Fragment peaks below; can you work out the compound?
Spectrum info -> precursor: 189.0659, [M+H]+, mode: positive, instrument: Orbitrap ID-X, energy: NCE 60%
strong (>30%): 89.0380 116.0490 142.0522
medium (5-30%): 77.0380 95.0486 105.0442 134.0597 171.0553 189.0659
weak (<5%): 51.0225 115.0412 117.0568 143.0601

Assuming [M+H]+, what neutral mass results? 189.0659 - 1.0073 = 188.0586 Da.
4 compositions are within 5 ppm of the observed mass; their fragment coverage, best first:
C10H8N2O2 +0.2 ppm, 100%
C5H9ClN6 +4.8 ppm, 2%
C7H12ClF3 +3.5 ppm, 0%
C5H9ClN6 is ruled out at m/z 142.0522, a fragment that C10H8N2O2 explains as C9H6N2+.
The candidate C10H8N2O2 wins on explained fragment intensity; error +0.2 ppm, RDBE 8.
Working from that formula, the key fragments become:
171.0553 C10H7N2O+, loss of water (H2O)
143.0601 C9H7N2+, loss of formic acid (or H2O + CO) (CH2O2)
142.0522 C9H6N2+, loss of CH3O2
77.0380 C6H5+, loss of C4H4N2O2; phenyl
Likely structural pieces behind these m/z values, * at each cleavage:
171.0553 *C(=O)c1ccn(-c2ccccc2)n1
143.0601 *c1ccn(-c2ccccc2)n1
142.0522 *c1ccn(-c2ccccc2)n1
77.0380 *c1ccccc1
Our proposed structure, O=C(O)c1ccn(-c2ccccc2)n1, matches the formula C10H8N2O2.
